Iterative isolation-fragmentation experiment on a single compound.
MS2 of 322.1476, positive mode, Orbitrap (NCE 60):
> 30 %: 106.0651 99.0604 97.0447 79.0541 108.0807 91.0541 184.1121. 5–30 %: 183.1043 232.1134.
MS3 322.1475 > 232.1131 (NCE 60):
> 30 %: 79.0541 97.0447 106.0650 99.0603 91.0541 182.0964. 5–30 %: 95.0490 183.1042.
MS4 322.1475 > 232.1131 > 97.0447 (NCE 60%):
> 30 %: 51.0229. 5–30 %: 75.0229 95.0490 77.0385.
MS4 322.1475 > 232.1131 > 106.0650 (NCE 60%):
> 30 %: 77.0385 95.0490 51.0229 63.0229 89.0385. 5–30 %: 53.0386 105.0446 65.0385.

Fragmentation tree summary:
C15H18F2N5O+ -(CH3FN4)-> C14H15FNO+ -(C8H9NO)-> C6H6F+
C15H18F2N5O+ -(CH3FN4)-> C14H15FNO+ -(C7H7FO)-> C7H8N+
adduct	[M+H]+
formula	C15H17F2N5O
smiles	c1ccc(Cc2nn[nH]n2)cc1NC(=O)C1CCCC(F)(F)C1
name	3,3-difluoro-N-{3-[(2H-1,2,3,4-tetrazol-5-yl)methyl]phenyl}cyclohexane-1-carboxamide
